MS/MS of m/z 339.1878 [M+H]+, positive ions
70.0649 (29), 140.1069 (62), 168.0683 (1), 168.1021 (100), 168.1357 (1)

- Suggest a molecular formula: C18H24F2N2O2
- Composition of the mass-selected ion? C18H25F2N2O2+
- Annotate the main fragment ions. 168.1021 C9H14NO2+; 140.1069 C8H14NO+; 70.0649 C4H8N+
- Are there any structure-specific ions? 70.0649 = pyrrolinium (proline/pyrrolidine immonium)
- SMILES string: CCN(Cc1c(F)cccc1F)C(=O)C1CCCN1C(=O)C(C)C
- MS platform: Orbitrap ID-X
- Energy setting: NCE 15
